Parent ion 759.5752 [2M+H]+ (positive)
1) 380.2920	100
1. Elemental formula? C21H37N3O3
2. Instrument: Bruker timsTOF Pro 2
3. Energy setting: 20 eV
4. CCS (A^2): 278.4
